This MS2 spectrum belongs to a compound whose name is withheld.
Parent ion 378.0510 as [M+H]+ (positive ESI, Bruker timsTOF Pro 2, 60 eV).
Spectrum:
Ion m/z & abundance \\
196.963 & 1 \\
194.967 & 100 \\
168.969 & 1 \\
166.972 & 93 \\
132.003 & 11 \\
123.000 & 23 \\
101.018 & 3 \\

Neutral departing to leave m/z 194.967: C8H13N3S
Which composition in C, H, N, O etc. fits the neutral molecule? C17H16ClN3OS2
Resolved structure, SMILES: O=C(c1sc2ccccc2c1Cl)N1CCC(Nc2nccs2)CC1
